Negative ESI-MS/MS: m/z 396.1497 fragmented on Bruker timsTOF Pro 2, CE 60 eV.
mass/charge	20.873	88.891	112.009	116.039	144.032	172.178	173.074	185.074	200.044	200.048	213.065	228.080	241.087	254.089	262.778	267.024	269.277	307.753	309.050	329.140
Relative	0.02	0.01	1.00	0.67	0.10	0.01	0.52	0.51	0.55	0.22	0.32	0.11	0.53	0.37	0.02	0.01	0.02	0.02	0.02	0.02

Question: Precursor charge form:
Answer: [M-H]-
Question: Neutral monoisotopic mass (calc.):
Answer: 397.1572
Question: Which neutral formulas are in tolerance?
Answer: C20H23N5O2S (-0.7 ppm), C14H28ClF4N3OS (-2.0 ppm), C14H28ClN5O4S (+4.8 ppm), C15H29FN3O4PS (-7.7 ppm), C18H20ClN9 (+10.0 ppm); 110 CHNOPSFCl formulas within 10 ppm
Question: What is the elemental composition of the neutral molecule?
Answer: C20H23N5O2S
Question: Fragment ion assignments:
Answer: 228.080 C12H10N3O2-; 213.065 C12H9N2O2-; 173.074 C10H9N2O-; 116.039 C7H4N2-; 112.009 C4H4N2S-
Question: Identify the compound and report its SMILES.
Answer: Cc1csc(NC2CCN(C(=O)c3ccc4c(c3)[nH]c(=O)n4C3CC3)CC2)n1
